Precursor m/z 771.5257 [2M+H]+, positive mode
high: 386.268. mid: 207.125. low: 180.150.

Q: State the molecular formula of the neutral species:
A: C20H31N7O
Q: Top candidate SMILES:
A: CCn1nccc1C1CCN(C(=O)NC2CCc3nnc(C(C)C)n3C2)CC1
Q: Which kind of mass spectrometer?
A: Bruker timsTOF Pro 2
Q: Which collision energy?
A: 20/40/60 eV combined
Q: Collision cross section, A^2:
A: 276.8
